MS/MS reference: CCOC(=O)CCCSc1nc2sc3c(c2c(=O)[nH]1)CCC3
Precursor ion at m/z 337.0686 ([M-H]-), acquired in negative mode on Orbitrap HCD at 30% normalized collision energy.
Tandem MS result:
strong (>30%): 223.000 [C9H7N2OS2-]
medium (5-30%): 337.068 [C15H17N2O3S2-] 291.026 [C13H11N2O2S2-] 155.017 57.975
weak (<5%): 251.031 [C11H11N2OS2-] 231.059
